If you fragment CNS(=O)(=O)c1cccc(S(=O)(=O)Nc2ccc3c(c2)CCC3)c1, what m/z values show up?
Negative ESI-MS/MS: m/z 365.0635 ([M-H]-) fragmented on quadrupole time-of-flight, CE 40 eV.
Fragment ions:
169.0206 100 C7H7NO2S-
270.0609 29 C15H12NO2S-
365.0642 26 C16H17N2O4S2-
207.1058 18
271.0673 18 C15H13NO2S-
132.0824 13 C9H10N-
301.1023 11
233.9906 6 C7H8NO4S2-
141.0019 6 C6H5O2S-
105.0589 5 C7H7N-
237.1403 4
235.1249 4
131.0744 4 C9H9N-
93.9976 4 CH4NO2S-
139.9936 3 C6H4O2S-
92.9896 3 CH3NO2S-
CCS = 177.1
